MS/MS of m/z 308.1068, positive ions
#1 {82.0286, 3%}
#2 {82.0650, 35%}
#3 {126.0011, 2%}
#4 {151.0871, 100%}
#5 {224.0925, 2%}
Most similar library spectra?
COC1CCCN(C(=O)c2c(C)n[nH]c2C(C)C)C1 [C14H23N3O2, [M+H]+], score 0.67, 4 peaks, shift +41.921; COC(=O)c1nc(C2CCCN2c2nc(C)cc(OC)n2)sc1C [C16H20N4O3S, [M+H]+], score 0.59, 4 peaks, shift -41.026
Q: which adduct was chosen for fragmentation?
[M+H]+
Candidate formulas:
C22H13NO (-0.6 ppm), C14H17N3O3S (+1.5 ppm), C8H19F2N3O5S (-5.9 ppm), C7H20ClFN5O3P (+6.2 ppm); 46 CHNOPSFCl formulas within 10 ppm
Formula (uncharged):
C14H17N3O3S
MS2 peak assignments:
151.0871 C8H11N2O+; 82.0650 C5H8N+
Propose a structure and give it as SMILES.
CCOC(=O)c1csc(C2CCCN2Cc2ccon2)n1
Instrument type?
Bruker timsTOF Pro 2
Which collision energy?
40 eV
Collision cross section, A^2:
168.8
